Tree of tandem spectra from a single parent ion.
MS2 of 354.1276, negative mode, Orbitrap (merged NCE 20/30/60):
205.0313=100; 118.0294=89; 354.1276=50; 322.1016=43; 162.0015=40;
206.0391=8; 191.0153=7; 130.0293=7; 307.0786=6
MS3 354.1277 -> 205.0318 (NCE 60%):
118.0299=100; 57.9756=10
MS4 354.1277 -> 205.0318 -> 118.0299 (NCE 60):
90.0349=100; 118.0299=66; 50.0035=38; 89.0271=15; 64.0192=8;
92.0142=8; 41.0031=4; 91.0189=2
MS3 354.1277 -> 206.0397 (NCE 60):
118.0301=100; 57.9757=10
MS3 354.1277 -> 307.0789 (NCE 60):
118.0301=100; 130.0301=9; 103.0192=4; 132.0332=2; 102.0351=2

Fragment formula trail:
C19H20N3O2S- -(C10H12O)-> C9H8N3OS-
adduct: [M-H]-
formula: C19H21N3O2S
smiles: COc1ccc(-c2nc(SCC(Cc3ccccc3)OC)n[nH]2)cc1
